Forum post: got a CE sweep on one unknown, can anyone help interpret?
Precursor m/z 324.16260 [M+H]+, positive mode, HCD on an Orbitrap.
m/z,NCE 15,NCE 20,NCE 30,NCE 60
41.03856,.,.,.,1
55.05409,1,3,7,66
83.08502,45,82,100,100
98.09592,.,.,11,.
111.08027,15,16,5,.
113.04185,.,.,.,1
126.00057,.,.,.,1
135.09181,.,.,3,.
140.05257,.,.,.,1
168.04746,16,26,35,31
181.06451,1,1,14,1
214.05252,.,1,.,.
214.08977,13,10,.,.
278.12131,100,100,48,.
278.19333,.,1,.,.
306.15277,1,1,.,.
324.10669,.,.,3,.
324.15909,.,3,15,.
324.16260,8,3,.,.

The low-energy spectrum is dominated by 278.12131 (C15H20NO2S+), the high-energy spectrum by 83.08502 (C6H11+).
{"fragments": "278.12131 C15H20NO2S+; 214.08977 C10H16NO2S+; 168.04746 C8H10NOS+; 111.08027 C7H11O+; 98.09592 C6H12N+; 83.08502 C6H11+; 55.05409 C4H7+", "formula": "C17H25NO3S", "smiles": "CCOC(=O)c1cc(C(C)C)sc1NC(=O)C1CCCCC1"}
